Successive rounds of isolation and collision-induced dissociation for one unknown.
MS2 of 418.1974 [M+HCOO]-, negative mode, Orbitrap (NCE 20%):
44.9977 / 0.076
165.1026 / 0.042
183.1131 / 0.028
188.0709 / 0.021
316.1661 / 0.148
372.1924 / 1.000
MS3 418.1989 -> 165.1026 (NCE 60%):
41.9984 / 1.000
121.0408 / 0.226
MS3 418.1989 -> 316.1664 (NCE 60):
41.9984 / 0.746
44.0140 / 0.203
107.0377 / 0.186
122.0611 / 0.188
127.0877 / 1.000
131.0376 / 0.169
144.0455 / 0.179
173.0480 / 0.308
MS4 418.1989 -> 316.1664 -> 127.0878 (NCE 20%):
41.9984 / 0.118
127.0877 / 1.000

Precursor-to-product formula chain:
C21H28N3O6- -(C12H15NO5)-> C9H13N2O-
C21H28N3O6- -(C4H6O3)-> C17H22N3O3- -(C11H11NO2)-> C6H11N2O-
FORMULA	C20H27N3O4
SMILES	CCC(=O)N1CCCCC1C(=O)NC1CC(=O)N(c2cccc(OC)c2)C1
